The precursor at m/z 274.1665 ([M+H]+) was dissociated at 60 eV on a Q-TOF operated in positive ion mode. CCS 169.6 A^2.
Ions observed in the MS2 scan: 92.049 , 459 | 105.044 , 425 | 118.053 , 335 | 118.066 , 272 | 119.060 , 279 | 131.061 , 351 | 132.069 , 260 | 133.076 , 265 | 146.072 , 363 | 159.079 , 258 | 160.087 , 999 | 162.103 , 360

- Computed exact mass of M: 273.1590
- Molecular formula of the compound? C14H19N5O
- Can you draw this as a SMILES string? Cc1nn(C)c2ncc(CN3CC(=O)NC(C)C3)cc12
